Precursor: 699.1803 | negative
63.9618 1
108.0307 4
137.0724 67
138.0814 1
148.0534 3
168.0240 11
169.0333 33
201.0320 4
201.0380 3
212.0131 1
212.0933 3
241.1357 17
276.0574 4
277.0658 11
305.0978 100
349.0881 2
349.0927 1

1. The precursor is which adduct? [2M-H]-
2. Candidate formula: C16H18N2O5S
3. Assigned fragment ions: 169.0333 C8H9O2S-; 137.0724 C7H9N2O-
4. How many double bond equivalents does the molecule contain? 9
5. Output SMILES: CCn1cccc(NS(=O)(=O)c2cc(C)c(C)c(C(=O)O)c2)c1=O
6. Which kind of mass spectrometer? Bruker timsTOF Pro 2
7. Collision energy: 60 eV
8. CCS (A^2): 247.1
